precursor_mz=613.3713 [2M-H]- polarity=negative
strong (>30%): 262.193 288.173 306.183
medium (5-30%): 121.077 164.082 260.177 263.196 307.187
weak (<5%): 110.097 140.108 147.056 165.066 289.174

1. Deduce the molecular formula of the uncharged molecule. C16H25N3O3
2. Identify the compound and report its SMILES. CC(C)CC(CNC(=O)C1CC1c1cncn1C)CC(=O)O
3. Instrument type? Bruker timsTOF Pro 2
4. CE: 60 eV
5. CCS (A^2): 246.1
